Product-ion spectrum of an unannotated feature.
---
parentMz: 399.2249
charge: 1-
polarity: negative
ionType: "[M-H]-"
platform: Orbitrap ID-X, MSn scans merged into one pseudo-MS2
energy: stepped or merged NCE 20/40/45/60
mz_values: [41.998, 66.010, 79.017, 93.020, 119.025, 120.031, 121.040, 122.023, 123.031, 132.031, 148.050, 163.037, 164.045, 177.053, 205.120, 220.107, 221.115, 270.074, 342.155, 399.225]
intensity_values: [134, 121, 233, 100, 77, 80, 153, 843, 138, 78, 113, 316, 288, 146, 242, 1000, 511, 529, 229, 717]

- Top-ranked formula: C19H28N8O2
- Tentative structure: CCCCNc1nc(N)c2[nH]c(=O)n(Cc3ccc(OCCN(C)C)nc3)c2n1
